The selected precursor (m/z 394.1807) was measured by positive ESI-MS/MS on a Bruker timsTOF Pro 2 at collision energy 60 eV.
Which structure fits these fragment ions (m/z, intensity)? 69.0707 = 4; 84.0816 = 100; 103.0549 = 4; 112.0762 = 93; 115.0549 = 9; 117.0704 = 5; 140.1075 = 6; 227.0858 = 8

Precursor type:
[M+H]+
Exact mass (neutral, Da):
393.1722
Composition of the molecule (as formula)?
C19H27N3O4S
Report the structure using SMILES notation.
C1CN(C(=O)C2CCCN(C(=O)CC)C2)Cc2cccc(S(=O)(=O)NC)c21
Compound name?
N-methyl-2-(1-propanoylpiperidine-3-carbonyl)-1,2,3,4-tetrahydroisoquinoline-5-sulfonamide
